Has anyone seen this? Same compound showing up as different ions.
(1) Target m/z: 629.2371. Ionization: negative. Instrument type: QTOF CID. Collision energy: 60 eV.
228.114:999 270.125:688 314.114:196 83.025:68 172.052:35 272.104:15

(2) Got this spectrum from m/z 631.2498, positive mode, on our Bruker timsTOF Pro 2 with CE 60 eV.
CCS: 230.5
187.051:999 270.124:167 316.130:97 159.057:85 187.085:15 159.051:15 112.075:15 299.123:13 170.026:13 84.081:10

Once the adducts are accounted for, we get 315.1222 from 629.2371 as [2M-H]-, 315.1213 from 631.2498 as [2M+H]+.
Give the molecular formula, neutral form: C16H17N3O4. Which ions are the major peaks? from the [2M+H]+ precursor, 316.130 C16H18N3O4+, 270.124 C15H16N3O2+, 187.051 C10H7N2O2+, 159.057 C9H7N2O+. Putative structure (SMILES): Cc1nc(-c2cccc(C(=O)N3CCCC(C(=O)O)C3)c2)no1.
